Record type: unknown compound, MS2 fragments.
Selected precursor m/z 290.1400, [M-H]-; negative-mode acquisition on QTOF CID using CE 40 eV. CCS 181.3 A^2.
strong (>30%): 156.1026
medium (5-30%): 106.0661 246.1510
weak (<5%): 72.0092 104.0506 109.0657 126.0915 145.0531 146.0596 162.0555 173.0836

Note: [M-H]- assumed; M = 290.1400 + 1.0073 = 291.1473 Da.
The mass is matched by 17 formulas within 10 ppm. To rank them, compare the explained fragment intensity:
C16H21NO4 +0.7 ppm, 100%
C10H22N5O3P +4.3 ppm, 96%
C11H22ClN5O2 +3.7 ppm, 94%
C9H21N7O2S -1.6 ppm, 93%
C13H22FNO5 -3.2 ppm, 92%
Preferred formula C16H21NO4 -- +0.7 ppm, RDBE 7, strongest fragment support.
Assigned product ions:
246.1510 C15H20NO2-, loss of carbon dioxide (CO2)
162.0555 C9H8NO2-, loss of C7H12O2
156.1026 C8H14NO2-, loss of C8H6O2
106.0661 C7H8N-, loss of C9H12O4
72.0092 C2H2NO2-, loss of C14H18O2
Fragment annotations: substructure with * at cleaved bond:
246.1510 *c1cc(NC(=O)C2OCCC2C(C)C)ccc1C
162.0555 *C(=O)Nc1ccc(C)c(C(*)=O)c1
156.1026 *NC(=O)C1OCCC1C(C)C
106.0661 *Nc1ccc(C)c(*)c1
Identified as c1c(NC(=O)C2OCCC2C(C)C)ccc(C)c1C(=O)O (molecular formula C16H21NO4).
